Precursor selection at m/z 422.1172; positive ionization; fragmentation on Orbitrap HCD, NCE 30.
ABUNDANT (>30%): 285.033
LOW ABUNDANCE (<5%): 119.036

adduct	[M+H]+
neutral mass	421.1096
formula	C22H19N3O4S
precursor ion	C22H20N3O4S+
fragments	285.033 C14H9N2O3S+
smiles	N(c1cccc(C(=O)Nc2ccccc2OCC)c1)S(=O)(=O)c1ccc(C#N)cc1
